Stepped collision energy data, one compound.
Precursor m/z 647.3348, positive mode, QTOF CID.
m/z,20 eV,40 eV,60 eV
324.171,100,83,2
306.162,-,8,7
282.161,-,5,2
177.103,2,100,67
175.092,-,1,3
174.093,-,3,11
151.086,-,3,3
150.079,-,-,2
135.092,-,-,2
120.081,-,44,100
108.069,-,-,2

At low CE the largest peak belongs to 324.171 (C19H22N3O2+); by high CE, 120.081 (C8H10N+) is largest.
Q: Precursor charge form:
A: [2M+H]+
Q: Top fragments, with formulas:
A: 324.171 C19H22N3O2+, 177.103 C10H13N2O+, 174.093 C11H12NO+, 120.081 C8H10N+
Q: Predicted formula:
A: C19H21N3O2
Q: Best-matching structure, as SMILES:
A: CC(=O)Nc1cccc(NC2CCN(c3ccc(C)cc3)C2=O)c1
